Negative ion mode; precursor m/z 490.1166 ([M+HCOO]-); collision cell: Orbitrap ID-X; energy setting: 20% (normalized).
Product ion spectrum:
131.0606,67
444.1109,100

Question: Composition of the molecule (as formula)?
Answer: C20H21Cl2N7O
Question: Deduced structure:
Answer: Cc1ccc(-n2nnnc2CN2CCN(C(=O)Nc3ccc(Cl)c(Cl)c3)CC2)cc1
